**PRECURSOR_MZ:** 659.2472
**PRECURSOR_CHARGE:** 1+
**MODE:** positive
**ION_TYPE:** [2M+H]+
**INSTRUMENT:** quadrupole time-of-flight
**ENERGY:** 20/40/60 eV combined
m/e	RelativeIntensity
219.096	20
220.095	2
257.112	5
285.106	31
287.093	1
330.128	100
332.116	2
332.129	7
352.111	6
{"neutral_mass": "329.1198", "formula": "C17H19N3O2S", "rdbe": "10", "groups": "amide, lactam, benzene ring, thiazole", "smiles": "Cc1ccc(Cc2sc(NC(=O)C3CCC(=O)N3)nc2C)cc1"}
